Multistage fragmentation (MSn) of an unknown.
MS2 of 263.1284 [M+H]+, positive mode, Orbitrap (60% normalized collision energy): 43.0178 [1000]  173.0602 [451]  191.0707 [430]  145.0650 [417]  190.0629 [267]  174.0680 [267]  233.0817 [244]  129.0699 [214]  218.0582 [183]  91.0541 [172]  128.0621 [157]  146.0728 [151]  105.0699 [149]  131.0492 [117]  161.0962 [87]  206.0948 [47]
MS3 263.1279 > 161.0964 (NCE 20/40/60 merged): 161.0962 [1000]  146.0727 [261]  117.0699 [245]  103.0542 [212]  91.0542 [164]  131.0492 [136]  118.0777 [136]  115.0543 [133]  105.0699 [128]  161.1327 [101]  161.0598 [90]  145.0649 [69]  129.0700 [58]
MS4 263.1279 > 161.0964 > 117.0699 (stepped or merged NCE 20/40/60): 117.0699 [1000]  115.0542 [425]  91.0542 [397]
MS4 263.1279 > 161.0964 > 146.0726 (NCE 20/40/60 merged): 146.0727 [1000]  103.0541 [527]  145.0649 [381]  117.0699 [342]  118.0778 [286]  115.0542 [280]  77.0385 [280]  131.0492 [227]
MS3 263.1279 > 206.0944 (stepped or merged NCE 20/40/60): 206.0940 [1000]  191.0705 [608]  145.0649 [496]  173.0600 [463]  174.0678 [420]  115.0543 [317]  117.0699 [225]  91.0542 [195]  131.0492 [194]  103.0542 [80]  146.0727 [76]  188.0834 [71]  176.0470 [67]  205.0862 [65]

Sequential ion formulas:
C15H19O4+ -(C4H6O3)-> C11H13O+ -(C2H4O)-> C9H9+
C15H19O4+ -(C4H6O3)-> C11H13O+ -(CH3)-> C10H10O+
C15H19O4+ -(C3H5O)-> C12H14O3+
Question: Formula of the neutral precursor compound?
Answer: C15H18O4
Question: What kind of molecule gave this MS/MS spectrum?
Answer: Benzopyrans / 1-benzopyrans
Question: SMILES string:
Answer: C1(C)(C)C=Cc2c(c(OC)cc(C(C)=O)c2OC)O1
